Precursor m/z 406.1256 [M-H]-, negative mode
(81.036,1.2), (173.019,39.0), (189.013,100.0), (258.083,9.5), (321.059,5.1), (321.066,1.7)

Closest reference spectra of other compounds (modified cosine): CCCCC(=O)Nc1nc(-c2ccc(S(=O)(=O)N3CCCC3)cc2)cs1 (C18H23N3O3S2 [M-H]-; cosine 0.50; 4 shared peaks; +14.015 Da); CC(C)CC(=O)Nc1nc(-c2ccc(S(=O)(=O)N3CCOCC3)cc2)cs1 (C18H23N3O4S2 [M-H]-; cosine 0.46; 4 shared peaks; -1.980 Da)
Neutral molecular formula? C19H25N3O3S2
Formula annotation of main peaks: 258.083 C14H14N2OS-, 173.019 C9H5N2S-
Can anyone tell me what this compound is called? N-[(oxolan-2-yl)methyl]-4-[4-(piperidine-1-sulfonyl)phenyl]-1,3-thiazol-2-amine
Candidate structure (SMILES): O=S(=O)(c1ccc(-c2csc(NCC3CCCO3)n2)cc1)N1CCCCC1
Which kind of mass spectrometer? Bruker timsTOF Pro 2
Which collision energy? 60 eV
CCS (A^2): 207.8
